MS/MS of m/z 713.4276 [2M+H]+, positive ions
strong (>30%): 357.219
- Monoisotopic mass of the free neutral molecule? 356.2100
- Suggest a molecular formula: C21H28N2O3
- Formula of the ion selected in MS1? C42H57N4O6+
- Instrument: Bruker timsTOF Pro 2
- Energy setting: 20 eV
- CCS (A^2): 265.7
